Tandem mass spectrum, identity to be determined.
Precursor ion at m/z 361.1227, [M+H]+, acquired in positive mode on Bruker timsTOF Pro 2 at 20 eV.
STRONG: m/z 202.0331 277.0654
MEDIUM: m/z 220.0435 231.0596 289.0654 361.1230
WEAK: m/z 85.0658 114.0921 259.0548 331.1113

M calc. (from [M+H]+): 361.1227 - 1.0073 = 360.1154 Da
Accurate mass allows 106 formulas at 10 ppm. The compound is C18H20N2O4S (+2.9 ppm, 10 rings plus double bonds).
Fragment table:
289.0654 C14H13N2O3S+, loss of C4H8O
277.0654 C13H13N2O3S+, loss of C5H8O
231.0596 C12H11N2OS+, loss of C6H10O3
202.0331 C11H8NOS+, loss of C7H13NO3
Fragments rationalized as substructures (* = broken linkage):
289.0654 *C(*)N(CC(=O)O)C(=O)c1csc(-c2ccc(C)cc2)n1
277.0654 *N(CC(=O)O)C(=O)c1csc(-c2ccc(C)cc2)n1
231.0596 *CN(*)C(=O)c1csc(-c2ccc(C)cc2)n1
202.0331 *C(=O)c1csc(-c2ccc(C)cc2)n1
Annotation: Cc1ccc(-c2nc(C(=O)N(CC(=O)O)C3CCOCC3)cs2)cc1, C18H20N2O4S
